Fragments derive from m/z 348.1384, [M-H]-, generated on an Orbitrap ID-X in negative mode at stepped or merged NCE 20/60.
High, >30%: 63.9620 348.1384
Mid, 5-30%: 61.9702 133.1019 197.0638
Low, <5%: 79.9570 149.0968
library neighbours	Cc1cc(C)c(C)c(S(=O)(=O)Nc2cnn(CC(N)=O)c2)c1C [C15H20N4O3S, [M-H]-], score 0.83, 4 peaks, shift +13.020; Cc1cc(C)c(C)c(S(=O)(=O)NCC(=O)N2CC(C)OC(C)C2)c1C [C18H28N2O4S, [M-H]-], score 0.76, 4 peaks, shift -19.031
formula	C17H23N3O3S
smiles	c1(C)cc(C)c(C)c(S(=O)(=O)Nc2cnn(C3CCOC3)c2)c1C
